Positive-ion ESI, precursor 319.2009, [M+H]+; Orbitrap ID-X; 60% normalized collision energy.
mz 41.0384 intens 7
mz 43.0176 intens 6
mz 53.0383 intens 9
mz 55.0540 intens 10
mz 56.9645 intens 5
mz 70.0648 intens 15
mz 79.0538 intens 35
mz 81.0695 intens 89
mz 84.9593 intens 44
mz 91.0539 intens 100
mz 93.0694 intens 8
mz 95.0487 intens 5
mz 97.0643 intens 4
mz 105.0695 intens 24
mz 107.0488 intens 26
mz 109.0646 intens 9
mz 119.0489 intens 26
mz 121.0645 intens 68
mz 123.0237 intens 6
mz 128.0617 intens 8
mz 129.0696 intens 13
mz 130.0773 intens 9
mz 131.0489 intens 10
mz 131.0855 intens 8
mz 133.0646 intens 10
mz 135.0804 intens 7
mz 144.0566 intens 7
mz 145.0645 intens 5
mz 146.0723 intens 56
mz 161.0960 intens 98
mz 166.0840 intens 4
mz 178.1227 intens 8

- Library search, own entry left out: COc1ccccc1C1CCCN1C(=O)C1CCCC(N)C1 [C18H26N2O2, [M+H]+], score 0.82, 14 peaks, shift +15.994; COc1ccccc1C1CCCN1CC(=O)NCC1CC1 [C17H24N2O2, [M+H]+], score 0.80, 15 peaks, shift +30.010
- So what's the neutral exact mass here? 318.1943
- Suggest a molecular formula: C18H26N2O3
- Fragment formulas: 161.0960 C11H13O+; 146.0723 C10H10O+; 121.0645 C8H9O+; 91.0539 C7H7+; 81.0695 C6H9+
- Key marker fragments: 91.0539 = benzyl/tropylium; 70.0648 = pyrrolinium (proline/pyrrolidine immonium)
- Calc. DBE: 7
- Tentative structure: COc1ccccc1C1CCN(C(=O)NC2CCC(O)CC2)C1
